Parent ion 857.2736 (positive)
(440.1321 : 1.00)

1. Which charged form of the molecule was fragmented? [2M+Na]+
2. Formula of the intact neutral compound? C20H18F3N5O2
3. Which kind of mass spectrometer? Bruker timsTOF Pro 2
4. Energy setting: 20 eV
5. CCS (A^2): 283.9
